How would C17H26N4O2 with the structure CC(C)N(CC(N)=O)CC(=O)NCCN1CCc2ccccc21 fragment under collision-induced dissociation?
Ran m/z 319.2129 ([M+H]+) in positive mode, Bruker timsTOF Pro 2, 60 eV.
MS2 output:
strong (>30%): 72.045 [C3H6NO+] 87.056 [C3H7N2O+] 113.071 [C5H9N2O+] 117.059 [C8H7N+] 118.065 [C8H8N+] 130.066 [C9H8N+] 132.081 [C9H10N+] 146.097 [C10H12N+]
medium (5-30%): 70.030 [C3H4NO+] 72.082 [C4H10N+] 77.038 [C6H5+] 86.096 [C5H12N+] 91.055 [C7H7+] 129.102 [C6H13N2O+] 131.072 [C9H9N+] 144.081 [C10H10N+]
CCS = 177.3
